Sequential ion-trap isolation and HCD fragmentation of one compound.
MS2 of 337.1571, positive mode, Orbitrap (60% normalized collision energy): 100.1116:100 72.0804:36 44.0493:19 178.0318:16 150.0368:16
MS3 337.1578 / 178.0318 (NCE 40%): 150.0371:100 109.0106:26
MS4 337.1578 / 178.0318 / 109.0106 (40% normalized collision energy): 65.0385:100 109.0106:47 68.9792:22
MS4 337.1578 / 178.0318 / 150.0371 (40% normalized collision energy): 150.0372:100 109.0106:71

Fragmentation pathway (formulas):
C17H25N2O3S+, minus C8H17NO2 gives C9H8NOS+, minus C3H3NO gives C6H5S+
C17H25N2O3S+, minus C8H17NO2 gives C9H8NOS+, minus CO gives C8H8NS+
What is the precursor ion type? [M+H]+. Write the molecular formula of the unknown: C17H24N2O3S. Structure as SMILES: CCN(CC)CCOC(=O)CC1(C)Sc2ccccc2NC1=O.
